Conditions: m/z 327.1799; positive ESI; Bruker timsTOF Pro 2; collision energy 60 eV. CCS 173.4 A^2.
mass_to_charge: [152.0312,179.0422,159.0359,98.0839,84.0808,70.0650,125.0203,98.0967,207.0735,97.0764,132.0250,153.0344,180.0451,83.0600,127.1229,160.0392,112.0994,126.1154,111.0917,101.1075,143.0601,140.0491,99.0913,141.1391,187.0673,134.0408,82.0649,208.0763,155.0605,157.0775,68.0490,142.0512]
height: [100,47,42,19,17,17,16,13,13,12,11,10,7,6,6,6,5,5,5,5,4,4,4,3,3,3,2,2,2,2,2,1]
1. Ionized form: [M+H]+
2. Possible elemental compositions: C16H21F3N4 (+2.4 ppm), C13H22N6O4 (+7.3 ppm), C11H24F2N6OS (+7.9 ppm); 30 CHNOPSFCl formulas within 10 ppm
3. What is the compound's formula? C16H21F3N4
4. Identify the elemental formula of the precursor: C16H22F3N4+
5. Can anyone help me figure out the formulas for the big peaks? 179.0422 C9H5F2N2+; 159.0359 C9H4FN2+; 152.0312 C8H4F2N+
6. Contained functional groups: tertiary amine, aniline nitrogen, nitrile, benzene ring, piperazine, trifluoromethyl
7. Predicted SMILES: C1CN(C(C)CNc2ccc(C(F)(F)F)c(C#N)c2)CCN1C
